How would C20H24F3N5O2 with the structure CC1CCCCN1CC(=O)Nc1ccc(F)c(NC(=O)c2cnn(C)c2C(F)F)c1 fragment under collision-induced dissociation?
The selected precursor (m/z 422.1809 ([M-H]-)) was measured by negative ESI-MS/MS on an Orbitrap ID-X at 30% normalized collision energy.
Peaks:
big peaks, 30-100%: 402.174 [C20H22F2N5O2-]. mid-size peaks, 5-30%: 131.042 [C5H5F2N2-]	263.074	274.136 [C15H17FN3O-]	290.131 [C15H17FN3O2-]	382.168 [C20H21FN5O2-]	422.180 [C20H23F3N5O2-]. small peaks, 0-5%: 243.068 [C12H8FN4O-]	298.156	355.156 [C19H20FN4O2-]	362.161 [C20H20N5O2-]	374.179 [C19H22F2N5O-].
